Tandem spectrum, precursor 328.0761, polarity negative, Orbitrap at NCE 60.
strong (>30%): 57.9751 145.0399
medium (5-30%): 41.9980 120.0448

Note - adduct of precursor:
[M-H]-
Formula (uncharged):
C16H15N3O3S
Any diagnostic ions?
41.9980 = cyanate
Propose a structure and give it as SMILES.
COc1cccc(NC(=O)NC(=S)NC(=O)c2ccccc2)c1
